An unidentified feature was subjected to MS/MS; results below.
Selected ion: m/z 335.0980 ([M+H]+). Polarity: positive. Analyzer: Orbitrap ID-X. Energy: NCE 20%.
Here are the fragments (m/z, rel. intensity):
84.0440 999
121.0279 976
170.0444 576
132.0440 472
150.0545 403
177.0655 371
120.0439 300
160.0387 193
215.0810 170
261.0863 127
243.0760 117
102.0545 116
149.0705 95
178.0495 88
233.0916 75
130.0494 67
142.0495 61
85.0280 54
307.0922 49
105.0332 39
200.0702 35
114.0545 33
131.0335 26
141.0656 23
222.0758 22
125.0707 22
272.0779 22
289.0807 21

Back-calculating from [M+H]+, 335.0980 - 1.0073 yields a neutral mass of 334.0907 Da.
Mass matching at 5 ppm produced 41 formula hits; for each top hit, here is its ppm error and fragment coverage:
C9H15ClN8O4 +0.7 ppm, 91%
C12H16F2N4O3S -1.2 ppm, 96%
C14H14N4O6 -1.8 ppm, 100%
The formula C14H14N4O6 best accounts for the observed fragments, at -1.8 ppm and RDBE 10.
Interpretation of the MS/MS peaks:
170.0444 C7H8NO4+, loss of C7H7N3O2
142.0495 C6H8NO3+, loss of C8H7N3O3
130.0494 C5H8NO3+, loss of C9H7N3O3
114.0545 C5H8NO2+, loss of C9H7N3O4
102.0545 C4H8NO2+, loss of C10H7N3O4
85.0280 C4H5O2+, loss of C10H10N4O4
84.0440 C4H6NO+, loss of C10H9N3O5
We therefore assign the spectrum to O=C(O)CCC(NC(=O)Cn1nnc2ccccc2c1=O)C(=O)O, a compound of formula C14H14N4O6.
